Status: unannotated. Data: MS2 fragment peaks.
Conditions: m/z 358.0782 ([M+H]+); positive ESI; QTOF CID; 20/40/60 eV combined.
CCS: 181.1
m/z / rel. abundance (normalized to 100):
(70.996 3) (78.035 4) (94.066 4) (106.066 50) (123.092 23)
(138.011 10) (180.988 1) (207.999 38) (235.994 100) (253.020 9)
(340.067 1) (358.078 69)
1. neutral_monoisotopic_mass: 357.0703
2. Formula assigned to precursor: C18H17ClN3OS+
3. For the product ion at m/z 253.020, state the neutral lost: C7H7N
4. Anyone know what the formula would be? C18H16ClN3OS
5. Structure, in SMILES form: O=C(Cc1csc(-c2ccccc2Cl)n1)NCCc1ccccn1
6. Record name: 2-[2-(2-chlorophenyl)-1,3-thiazol-4-yl]-N-[2-(pyridin-2-yl)ethyl]acetamide
